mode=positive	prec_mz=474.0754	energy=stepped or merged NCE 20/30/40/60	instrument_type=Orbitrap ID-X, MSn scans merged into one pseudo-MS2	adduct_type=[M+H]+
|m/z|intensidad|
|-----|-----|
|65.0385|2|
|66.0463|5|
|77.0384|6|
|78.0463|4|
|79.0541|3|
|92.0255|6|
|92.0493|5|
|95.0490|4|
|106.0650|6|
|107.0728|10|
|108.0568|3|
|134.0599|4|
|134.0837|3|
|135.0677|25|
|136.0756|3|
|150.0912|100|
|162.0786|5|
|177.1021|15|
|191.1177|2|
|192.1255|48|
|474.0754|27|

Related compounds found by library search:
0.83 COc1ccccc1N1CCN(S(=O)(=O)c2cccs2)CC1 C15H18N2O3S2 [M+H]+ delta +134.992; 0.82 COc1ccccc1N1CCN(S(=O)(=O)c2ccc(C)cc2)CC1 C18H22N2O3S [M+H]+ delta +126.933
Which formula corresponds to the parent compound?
C19H18F3N3O4S2
Peak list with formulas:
192.1255 C11H16N2O+, 150.0912 C9H12NO+, 135.0677 C8H9NO+
Which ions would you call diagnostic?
77.0384 = phenyl
Determine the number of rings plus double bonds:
11
Structure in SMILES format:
N1(S(=O)(=O)c2cc(-c3cc(C(F)(F)F)on3)cs2)CCN(c2cccc(OC)c2)CC1
Proper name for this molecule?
1-(3-METHOXYPHENYL)-4-({4-[5-(TRIFLUOROMETHYL)-1,2-OXAZOL-3-YL]THIOPHEN-2-YL}SULFONYL)PIPERAZINE
